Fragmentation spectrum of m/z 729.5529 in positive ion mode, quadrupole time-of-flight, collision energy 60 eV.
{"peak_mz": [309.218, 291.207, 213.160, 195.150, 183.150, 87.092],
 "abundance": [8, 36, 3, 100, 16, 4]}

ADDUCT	[2M+H]+
NEUTRAL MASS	364.2726
FORMULA	C21H36N2O3
SMILES	CC(C)(C)OC(=O)C1C(CNC2CCN(C(=O)C3CCCC3)C2)C1(C)C
NAME	tert-butyl 3-{[(1-cyclopentanecarbonylpyrrolidin-3-yl)amino]methyl}-2,2-dimethylcyclopropane-1-carboxylate
